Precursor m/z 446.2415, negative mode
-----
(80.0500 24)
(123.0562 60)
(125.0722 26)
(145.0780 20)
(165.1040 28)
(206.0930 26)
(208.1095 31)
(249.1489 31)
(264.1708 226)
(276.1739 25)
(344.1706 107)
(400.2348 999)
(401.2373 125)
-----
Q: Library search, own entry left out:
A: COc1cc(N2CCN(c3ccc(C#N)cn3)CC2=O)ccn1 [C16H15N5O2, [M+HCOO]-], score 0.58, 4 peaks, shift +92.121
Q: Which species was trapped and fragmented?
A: [M+HCOO]-
Q: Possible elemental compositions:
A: C21H31N5O3 (+1.5 ppm), C19H28FN9 (-4.7 ppm), C20H35NO7 (+4.8 ppm); 46 CHNOPSFCl formulas within 10 ppm
Q: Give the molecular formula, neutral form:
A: C21H31N5O3
Q: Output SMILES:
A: c1c(C2C(CNC(=O)c3cccn3C)CC(=O)N2C(C)(C)C)cnn1CCOC
Q: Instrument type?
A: Bruker timsTOF Pro 2
Q: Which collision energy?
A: 40 eV
Q: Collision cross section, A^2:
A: 206.9
